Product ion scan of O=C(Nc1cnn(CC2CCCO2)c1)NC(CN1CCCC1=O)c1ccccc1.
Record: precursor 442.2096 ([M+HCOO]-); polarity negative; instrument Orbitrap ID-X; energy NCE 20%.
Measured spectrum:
<mz>44.998 84.045 118.066 166.099 208.109 210.088 311.152 396.205</mz>
<h>100.0 11.4 12.5 4.1 2.6 3.1 79.6 18.5</h>
<ion>"" "C4H6NO-" "C8H8N-" "C8H12N3O-" "C10H14N3O2-" "" "C17H19N4O2-" "C21H26N5O3-"</ion>
